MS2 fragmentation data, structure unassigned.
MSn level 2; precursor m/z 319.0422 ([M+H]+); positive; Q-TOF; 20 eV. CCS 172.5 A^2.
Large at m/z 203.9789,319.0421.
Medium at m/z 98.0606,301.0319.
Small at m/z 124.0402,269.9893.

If [M+H]+ is correct, the neutral compound is 319.0422 - 1.0073 = 318.0349 Da.
91 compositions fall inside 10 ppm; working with C11H14N2O5S2 (+1.6 ppm; RDBE 6).
Major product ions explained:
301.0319 C11H13N2O4S2+, loss of water (H2O)
269.9893 C10H8NO4S2+, loss of CH7NO
203.9789 C6H6NO3S2+, loss of C5H9NO2
124.0402 C6H6NO2+, loss of C5H9NO3S2
98.0606 C5H8NO+, loss of C6H7NO4S2
Q: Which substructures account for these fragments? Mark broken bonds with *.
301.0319 *C(=O)C1CCN(C(=O)c2cc(S(=O)(=O)NC)cs2)C1
269.9893 *C(=O)C1CCN(C(=O)c2cc(S(*)(=O)=O)cs2)C1
203.9789 *C(=O)c1cc(S(=O)(=O)NC)cs1
124.0402 *C(=O)C1CCN(C(*)=O)C1
Formula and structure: C11H14N2O5S2; CNS(=O)(=O)c1csc(C(=O)N2CCC(C(=O)O)C2)c1
